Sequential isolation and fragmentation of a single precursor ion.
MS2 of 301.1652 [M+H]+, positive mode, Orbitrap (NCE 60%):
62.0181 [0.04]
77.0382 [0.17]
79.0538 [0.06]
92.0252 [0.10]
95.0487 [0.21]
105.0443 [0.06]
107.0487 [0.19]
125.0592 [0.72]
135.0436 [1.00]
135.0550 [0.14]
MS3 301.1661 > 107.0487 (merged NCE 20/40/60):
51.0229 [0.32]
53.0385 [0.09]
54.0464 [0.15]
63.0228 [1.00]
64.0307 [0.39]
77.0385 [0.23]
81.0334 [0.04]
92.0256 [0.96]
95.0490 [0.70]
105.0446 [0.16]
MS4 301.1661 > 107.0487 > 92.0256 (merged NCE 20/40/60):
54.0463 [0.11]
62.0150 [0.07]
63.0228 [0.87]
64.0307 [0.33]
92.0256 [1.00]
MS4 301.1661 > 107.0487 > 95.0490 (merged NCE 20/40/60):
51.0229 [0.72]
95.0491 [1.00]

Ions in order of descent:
C16H21N4O2+ -(C9H14N4O)-> C7H7O+ -(CH3)-> C6H4O+
C16H21N4O2+ -(C9H14N4O)-> C7H7O+ -(C)-> C6H7O+
Formula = C16H20N4O2
Smiles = COc1cccc(C(=O)N2CCn3c(nnc3C(C)C)C2)c1
Name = 7-(3-METHOXYBENZOYL)-3-(PROPAN-2-YL)-5H,6H,7H,8H-[1,2,4]TRIAZOLO[4,3-A]PYRAZINE
